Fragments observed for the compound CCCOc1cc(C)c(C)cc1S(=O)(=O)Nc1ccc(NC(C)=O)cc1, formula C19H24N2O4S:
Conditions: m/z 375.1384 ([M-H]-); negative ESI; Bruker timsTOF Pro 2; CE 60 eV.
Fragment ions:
121.0658=1.000
133.0403=0.320
136.0529=0.531
148.0640=0.335
149.0715=0.275
224.0935=0.280
225.1037=0.667
235.0884=0.499
252.0894=0.307
253.0976=0.654
267.1142=0.609
331.0771=0.234
